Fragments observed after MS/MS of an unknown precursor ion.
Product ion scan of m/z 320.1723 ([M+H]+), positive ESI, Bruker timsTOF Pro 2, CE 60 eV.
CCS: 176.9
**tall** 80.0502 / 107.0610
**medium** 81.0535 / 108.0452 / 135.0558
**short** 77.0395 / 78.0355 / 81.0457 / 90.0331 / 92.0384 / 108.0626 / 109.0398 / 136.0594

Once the [M+H]+ adduct is accounted for, M = 320.1723 - 1.0073 = 319.1650 Da.
Mass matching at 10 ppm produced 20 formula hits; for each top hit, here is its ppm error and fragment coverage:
C15H21N5O3 +1.8 ppm, 97%
C13H23F2N5S +2.5 ppm, 97%
C9H22N9O2P +5.1 ppm, 97%
C13H20F3N5O +9.5 ppm, 96%
Tied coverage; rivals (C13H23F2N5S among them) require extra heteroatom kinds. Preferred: C15H21N5O3, +1.8 ppm, RDBE 8.
Which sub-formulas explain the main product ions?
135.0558 C7H7N2O+, loss of C8H15N3O2
107.0610 C6H7N2+, loss of C9H15N3O3
90.0331 C6H4N+, loss of C9H18N4O3
Product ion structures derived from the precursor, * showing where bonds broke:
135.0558 *C(=O)c1cnn(*)c1C1CC1
107.0610 *c1cnn(*)c1C1CC1
Result: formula C15H21N5O3, SMILES CCC(C)n1ncc(C(=O)N(C)Cc2noc(O)n2)c1C1CC1
